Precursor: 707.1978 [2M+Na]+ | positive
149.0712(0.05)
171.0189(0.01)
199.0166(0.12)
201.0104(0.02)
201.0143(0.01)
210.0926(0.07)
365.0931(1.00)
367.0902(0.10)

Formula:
C18H18N2O3S
Give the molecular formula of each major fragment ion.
365.0931 C18H18N2NaO3S+; 149.0712 C8H9N2O+
Resolved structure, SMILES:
COc1ccc(NC(=O)C2CSCN2C(=O)c2ccccc2)cc1
Instrument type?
Bruker timsTOF Pro 2
Collision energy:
60 eV
Collision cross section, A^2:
262.8
